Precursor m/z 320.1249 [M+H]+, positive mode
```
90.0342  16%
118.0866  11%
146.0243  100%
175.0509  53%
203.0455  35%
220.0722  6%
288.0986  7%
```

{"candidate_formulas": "C16H21N3S2 (-0.2 ppm), C15H17N3O5 (+2.5 ppm), C15H18ClN5O (-7.4 ppm), C9H22ClN3O7 (+9.4 ppm); 47 CHNOPSFCl formulas within 10 ppm", "formula": "C15H17N3O5", "fragments": "288.0986 C14H14N3O4+; 220.0722 C10H10N3O3+; 203.0455 C10H7N2O3+; 175.0509 C9H7N2O2+; 146.0243 C8H4NO2+; 118.0866 C5H12NO2+", "rdbe": "9", "smiles": "COC(=O)CC(C)NC(=O)Cn1c(=O)[nH]c2ccccc2c1=O", "instrument": "Bruker timsTOF Pro 2", "collision_energy": "stepped 20/40/60 eV", "ccs": "171.8"}
